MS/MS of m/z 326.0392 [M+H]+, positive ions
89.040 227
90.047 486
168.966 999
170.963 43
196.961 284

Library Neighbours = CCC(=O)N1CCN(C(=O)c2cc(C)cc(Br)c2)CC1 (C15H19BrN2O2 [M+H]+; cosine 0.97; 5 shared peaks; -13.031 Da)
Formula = C14H16BrNO3
Smiles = Cc1cc(Br)ccc1C(=O)N1CCC(C)(C(=O)O)C1
Instrument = Bruker timsTOF Pro 2
Collision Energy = 60 eV
Ccs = 165.7
